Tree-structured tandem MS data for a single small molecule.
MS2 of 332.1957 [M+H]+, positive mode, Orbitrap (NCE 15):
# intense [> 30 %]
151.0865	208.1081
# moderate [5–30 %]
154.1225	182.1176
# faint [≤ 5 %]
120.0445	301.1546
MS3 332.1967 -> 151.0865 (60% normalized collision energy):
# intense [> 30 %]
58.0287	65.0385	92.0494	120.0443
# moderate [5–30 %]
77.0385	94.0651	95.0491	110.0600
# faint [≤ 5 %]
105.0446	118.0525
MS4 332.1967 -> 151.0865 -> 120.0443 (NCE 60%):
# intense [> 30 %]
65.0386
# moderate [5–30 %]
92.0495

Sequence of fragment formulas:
C18H26N3O3+ -(C10H15NO2)-> C8H11N2O+ -(CH5N)-> C7H6NO+
formula	C18H25N3O3
smiles	CNC(=O)c1ccc(NC(=O)CNC(=O)CCC2CCCC2)cc1
